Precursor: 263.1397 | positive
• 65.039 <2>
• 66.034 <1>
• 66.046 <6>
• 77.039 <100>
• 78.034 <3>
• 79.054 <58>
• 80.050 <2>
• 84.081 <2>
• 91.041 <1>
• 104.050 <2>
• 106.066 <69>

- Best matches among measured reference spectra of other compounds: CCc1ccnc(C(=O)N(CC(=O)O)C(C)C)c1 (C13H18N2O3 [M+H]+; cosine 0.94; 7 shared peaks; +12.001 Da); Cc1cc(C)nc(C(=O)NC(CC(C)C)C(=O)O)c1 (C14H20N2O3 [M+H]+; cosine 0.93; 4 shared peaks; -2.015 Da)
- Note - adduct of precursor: [M+H]+
- Molecular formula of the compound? C14H18N2O3
- Identify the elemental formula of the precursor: C14H19N2O3+
- Structure, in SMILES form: CCc1ccnc(C(=O)N(C2CC2)C(C)C(=O)O)c1
- Instrument: Bruker timsTOF Pro 2
- Which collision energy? 60 eV
- CCS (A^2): 158.6
